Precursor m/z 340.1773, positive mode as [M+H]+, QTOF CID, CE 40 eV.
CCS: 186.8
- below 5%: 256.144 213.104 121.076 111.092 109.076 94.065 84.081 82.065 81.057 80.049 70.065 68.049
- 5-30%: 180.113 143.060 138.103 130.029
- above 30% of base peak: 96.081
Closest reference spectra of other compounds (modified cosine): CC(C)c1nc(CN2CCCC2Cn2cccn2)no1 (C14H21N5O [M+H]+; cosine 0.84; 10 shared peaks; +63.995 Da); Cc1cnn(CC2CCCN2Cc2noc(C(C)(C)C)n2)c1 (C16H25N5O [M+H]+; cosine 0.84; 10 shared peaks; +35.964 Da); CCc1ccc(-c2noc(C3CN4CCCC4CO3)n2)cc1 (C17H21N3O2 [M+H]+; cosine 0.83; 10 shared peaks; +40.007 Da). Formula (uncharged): C18H21N5O2. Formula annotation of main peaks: 143.060 C9H7N2+, 138.103 C7H12N3+, 96.081 C6H10N+. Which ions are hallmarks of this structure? 84.081 = tetrahydropyridinium (piperidine type). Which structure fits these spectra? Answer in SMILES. Cc1nc(CN2CCCC(N(C)C(=O)c3ccc(C#N)cc3)C2)no1.
